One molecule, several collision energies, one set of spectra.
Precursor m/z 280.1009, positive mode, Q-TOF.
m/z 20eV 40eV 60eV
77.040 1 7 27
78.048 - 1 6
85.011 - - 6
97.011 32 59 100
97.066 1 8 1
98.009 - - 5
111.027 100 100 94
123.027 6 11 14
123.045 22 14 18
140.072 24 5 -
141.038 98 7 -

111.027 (C6H7S+) rules the low-energy spectrum, and 97.011 (C5H5S+) rules the high-energy one.
Adduct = [M+H]+
Fragments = 141.038 C7H9OS+; 140.072 C7H10NO2+; 123.045 C7H7O2+; 123.027 C7H7S+; 111.027 C6H7S+; 97.011 C5H5S+; 77.040 C6H5+
Formula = C14H17NO3S
Smiles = Cc1cc(C(=O)NC(CCO)c2cccs2)c(C)o1
Name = N-[3-hydroxy-1-(thiophen-2-yl)propyl]-2,5-dimethylfuran-3-carboxamide
